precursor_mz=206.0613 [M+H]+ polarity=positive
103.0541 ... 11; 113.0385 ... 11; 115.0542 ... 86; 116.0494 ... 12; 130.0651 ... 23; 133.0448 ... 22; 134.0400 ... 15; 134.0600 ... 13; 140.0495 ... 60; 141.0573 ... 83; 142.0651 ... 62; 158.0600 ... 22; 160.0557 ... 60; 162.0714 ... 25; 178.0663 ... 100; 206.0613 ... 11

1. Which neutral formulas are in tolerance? C11H8FNO2 (+0.6 ppm), C6H11F4NS (-3.9 ppm), C6H9ClFN5 (+4.7 ppm)
2. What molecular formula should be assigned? C11H8FNO2
3. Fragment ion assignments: 178.0663 C10H9FNO+; 142.0651 C10H8N+; 141.0573 C10H7N+
4. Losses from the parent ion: CO (carbon monoxide) to 178.0663
5. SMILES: Cc1cc(F)c2ncc(C(=O)O)cc2c1
6. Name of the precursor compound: 8-fluoro-6-methylquinoline-3-carboxylic acid
7. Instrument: Orbitrap ID-X
8. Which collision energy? NCE 60
